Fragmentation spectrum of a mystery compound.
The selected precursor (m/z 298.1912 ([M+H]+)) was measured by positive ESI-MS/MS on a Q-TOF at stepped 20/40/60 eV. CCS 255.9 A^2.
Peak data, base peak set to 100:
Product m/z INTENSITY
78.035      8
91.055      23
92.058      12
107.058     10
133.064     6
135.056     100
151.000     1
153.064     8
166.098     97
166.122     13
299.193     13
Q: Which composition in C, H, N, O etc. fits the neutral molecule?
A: C18H23N3O
Q: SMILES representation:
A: CC(C)C(c1ccccc1)N(C)C(=O)c1cn2c(n1)CCC2
